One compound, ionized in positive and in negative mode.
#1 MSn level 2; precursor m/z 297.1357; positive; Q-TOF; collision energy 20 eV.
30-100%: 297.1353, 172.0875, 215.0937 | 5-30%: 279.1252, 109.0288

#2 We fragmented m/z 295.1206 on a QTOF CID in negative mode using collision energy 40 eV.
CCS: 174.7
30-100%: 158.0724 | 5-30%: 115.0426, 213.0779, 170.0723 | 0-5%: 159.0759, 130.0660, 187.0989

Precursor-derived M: 296.1284 from 297.1357 as [M+H]+; 296.1279 from 295.1206 as [M-H]-.
Assigned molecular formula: C16H16N4O2
Formula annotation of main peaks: from the [M+H]+ precursor, 279.1252 C16H15N4O+, 215.0937 C11H11N4O+, 172.0875 C10H10N3+, 109.0288 C6H5O2+
Which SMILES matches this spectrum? Cc1ccoc1C(=O)NCCc1nc(-c2ccccc2)n[nH]1
